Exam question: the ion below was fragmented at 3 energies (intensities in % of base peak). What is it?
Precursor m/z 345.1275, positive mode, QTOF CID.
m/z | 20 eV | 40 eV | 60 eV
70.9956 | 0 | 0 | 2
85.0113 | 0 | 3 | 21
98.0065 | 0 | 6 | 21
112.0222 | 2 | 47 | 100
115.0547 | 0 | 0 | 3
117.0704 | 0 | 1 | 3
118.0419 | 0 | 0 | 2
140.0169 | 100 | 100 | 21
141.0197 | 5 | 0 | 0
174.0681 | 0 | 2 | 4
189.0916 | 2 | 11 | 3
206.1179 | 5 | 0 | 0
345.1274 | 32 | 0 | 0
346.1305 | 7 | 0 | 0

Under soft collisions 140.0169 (C6H6NOS+) leads; under hard collisions 112.0222 (C5H6NS+) leads.
Ion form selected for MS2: [M+H]+
Fragment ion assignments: 189.0916 C12H13O2+, 140.0169 C6H6NOS+, 112.0222 C5H6NS+, 98.0065 C4H4NS+
Provide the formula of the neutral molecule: C18H20N2O3S
Which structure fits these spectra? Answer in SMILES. O=C(CCc1cscn1)N1CCCC1c1cccc2c1OCCO2
Which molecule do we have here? 1-[2-(2,3-dihydro-1,4-benzodioxin-5-yl)pyrrolidin-1-yl]-3-(1,3-thiazol-4-yl)propan-1-one
